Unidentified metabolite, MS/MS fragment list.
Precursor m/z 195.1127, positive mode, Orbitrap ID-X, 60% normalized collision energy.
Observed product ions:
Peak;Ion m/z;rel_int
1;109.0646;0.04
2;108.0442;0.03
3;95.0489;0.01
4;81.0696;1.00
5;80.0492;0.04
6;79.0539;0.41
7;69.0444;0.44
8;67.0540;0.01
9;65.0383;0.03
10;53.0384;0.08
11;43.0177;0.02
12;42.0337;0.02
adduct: [M+H]+
formula: C10H14N2O2
smiles: O=C(O)C1CCCCC1n1cccn1
